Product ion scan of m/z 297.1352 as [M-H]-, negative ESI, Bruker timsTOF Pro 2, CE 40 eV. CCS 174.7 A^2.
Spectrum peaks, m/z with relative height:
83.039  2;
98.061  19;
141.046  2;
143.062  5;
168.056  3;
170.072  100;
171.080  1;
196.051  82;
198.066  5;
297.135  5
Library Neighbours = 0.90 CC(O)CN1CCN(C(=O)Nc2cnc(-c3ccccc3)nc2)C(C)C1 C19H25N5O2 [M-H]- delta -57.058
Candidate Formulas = C12H23FO7 (-1.0 ppm), C16H18N4O2 (-1.7 ppm), C11H21F3N4S (-4.8 ppm), C14H23N2O3P (-7.2 ppm), C12H26O6S (-8.5 ppm); 27 CHNOPSFCl formulas within 10 ppm
Formula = C16H18N4O2
Precursor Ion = C16H17N4O2-
Fragments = 198.066 C11H8N3O-, 196.051 C11H6N3O-, 170.072 C10H8N3-, 168.056 C10H6N3-, 98.061 C5H8NO-
Smiles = O=C(Nc1cnc(-c2ccccc2)nc1)N1CCC(CO)C1
